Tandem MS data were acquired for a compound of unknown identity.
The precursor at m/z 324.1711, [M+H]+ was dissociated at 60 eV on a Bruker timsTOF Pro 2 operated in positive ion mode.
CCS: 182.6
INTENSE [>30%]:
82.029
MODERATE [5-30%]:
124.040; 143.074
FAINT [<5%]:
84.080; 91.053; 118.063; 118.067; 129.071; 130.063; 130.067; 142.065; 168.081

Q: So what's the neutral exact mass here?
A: 323.1634
Q: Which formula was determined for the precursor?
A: C19H22N3O2+
Q: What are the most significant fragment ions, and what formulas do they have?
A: 143.074 C10H9N+, 130.067 C9H8N+, 124.040 C6H6NO2+, 82.029 C4H4NO+
Q: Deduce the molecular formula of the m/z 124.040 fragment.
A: C6H6NO2+
Q: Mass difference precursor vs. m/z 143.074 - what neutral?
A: C9H13N2O2
Q: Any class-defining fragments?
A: 130.067 = indolylmethyl (quinolinium); 84.080 = tetrahydropyridinium (piperidine type)
Q: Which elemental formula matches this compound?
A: C19H21N3O2
Q: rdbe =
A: 11
Q: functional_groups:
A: amide; benzene ring; indole; piperidine
Q: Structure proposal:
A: Cc1noc(C)c1C(=O)N1CCC(c2c[nH]c3ccccc23)CC1
